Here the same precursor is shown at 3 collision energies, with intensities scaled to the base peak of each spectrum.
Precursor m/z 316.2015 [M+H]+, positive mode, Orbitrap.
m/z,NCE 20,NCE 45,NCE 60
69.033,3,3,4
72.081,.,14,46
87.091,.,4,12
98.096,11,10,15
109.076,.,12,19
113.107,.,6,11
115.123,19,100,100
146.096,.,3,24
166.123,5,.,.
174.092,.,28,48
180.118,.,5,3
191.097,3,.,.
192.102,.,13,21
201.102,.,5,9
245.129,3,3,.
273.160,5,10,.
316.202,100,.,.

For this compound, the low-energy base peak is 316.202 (C18H26N3O2+) and the high-energy base peak is 115.123 (C6H15N2+).
What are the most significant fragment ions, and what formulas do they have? 174.092 C11H12NO+, 146.096 C10H12N+, 115.123 C6H15N2+, 113.107 C6H13N2+, 109.076 C6H9N2+, 98.096 C6H12N+, 87.091 C4H11N2+, 72.081 C4H10N+
Best-fit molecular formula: C18H25N3O2
Any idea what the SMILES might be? CCN1CCN(C(=O)Cc2cccc(N3CCCC3=O)c2)CC1
